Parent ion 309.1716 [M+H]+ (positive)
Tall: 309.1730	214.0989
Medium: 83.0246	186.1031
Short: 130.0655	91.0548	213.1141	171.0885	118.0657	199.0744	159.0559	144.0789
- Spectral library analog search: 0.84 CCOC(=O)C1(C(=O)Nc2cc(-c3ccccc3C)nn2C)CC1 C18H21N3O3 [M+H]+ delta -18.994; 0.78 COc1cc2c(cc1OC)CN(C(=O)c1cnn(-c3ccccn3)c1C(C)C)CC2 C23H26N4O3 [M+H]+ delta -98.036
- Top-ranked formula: C18H20N4O
- Which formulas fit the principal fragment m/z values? 214.0989 C12H12N3O+, 199.0744 C11H9N3O+, 186.1031 C11H12N3+, 91.0548 C7H7+, 83.0246 C3H3N2O+
- Annotation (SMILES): Cc1ccccc1-c1cc(NC(=O)C2(C#N)CCCC2)n(C)n1
- Instrument: Bruker timsTOF Pro 2
- CE: stepped 20/40/60 eV
- Collision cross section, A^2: 183.9
